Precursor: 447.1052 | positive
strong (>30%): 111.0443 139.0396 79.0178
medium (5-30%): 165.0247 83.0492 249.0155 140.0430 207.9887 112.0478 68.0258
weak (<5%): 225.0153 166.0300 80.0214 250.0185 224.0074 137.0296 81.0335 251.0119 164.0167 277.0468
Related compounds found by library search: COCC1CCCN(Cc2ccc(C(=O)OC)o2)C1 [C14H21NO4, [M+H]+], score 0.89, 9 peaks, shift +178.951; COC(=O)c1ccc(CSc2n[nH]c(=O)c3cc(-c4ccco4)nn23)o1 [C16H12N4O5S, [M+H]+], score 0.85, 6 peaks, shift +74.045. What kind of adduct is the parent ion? [M+H]+. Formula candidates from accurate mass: C21H22N2O5S2 (+2.0 ppm), C24H18F4O2S (+3.5 ppm), C13H27ClF3N2O5PS (-8.9 ppm), C16H25ClF6OS2 (+8.9 ppm); 346 CHNOPSFCl formulas within 10 ppm. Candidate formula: C21H22N2O5S2. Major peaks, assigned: 249.0155 C11H9N2OS2+; 225.0153 C9H9N2OS2+; 207.9887 C9H6NOS2+; 139.0396 C7H7O3+; 111.0443 C6H7O2+; 83.0492 C5H7O+; 79.0178 C5H3O+; 68.0258 C4H4O+. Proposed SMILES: COC(=O)c1ccc(CSc2nc3sc4c(c3c(=O)n2CC2CCCO2)CCC4)o1. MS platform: Bruker timsTOF Pro 2. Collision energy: 60 eV. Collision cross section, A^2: 195.5.
